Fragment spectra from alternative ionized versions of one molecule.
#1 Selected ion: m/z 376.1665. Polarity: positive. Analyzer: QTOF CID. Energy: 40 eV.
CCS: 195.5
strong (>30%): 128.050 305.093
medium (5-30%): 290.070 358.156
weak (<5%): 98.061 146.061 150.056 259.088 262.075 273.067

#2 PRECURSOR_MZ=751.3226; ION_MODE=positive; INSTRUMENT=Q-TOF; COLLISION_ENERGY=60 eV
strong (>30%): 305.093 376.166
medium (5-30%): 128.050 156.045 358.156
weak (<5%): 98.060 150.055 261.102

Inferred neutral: 375.1592 from 376.1665 as [M+H]+, 375.1577 from 751.3226 as [2M+H]+
{"formula": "C22H21N3O3", "fragments": "from the [M+H]+ precursor, 358.156 C22H20N3O2+, 305.093 C18H13N2O3+, 259.088 C17H11N2O+, 146.061 C9H8NO+, 128.050 C9H6N+", "smiles": "COc1ccc(C(=O)N2CCCC2)cc1NC(=O)c1ccc2ccccc2n1"}
